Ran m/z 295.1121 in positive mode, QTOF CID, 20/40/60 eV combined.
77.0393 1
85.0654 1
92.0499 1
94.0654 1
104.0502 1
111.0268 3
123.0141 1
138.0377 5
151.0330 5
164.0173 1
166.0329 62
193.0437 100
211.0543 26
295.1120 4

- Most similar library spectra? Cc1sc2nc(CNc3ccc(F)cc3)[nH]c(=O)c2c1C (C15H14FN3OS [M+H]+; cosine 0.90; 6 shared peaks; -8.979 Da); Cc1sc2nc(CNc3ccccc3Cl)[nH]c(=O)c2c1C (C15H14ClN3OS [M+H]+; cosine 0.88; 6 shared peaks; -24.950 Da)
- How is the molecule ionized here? [M+H]+
- Proposed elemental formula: C14H18N2O3S
- What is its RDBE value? 7
- Propose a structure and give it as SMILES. CCCCC(=O)OCc1nc2sc(C)c(C)c2c(=O)[nH]1
